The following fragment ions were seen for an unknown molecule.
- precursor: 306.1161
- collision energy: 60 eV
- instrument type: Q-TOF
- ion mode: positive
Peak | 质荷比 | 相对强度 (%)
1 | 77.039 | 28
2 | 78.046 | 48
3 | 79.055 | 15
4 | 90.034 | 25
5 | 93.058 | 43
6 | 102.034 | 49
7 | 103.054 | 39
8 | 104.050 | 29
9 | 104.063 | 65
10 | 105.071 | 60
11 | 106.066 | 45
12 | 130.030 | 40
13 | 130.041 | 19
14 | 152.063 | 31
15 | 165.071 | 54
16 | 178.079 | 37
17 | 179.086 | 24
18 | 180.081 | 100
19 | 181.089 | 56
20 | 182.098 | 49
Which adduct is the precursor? [M+H]+. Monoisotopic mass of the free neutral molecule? 305.1086. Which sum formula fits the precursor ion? C16H20NO3S+. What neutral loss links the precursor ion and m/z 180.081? C3H10O3S. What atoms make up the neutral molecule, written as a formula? C16H19NO3S. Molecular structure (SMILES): Cc1ccccc1CNc1ccc(S(=O)(=O)CCO)cc1.
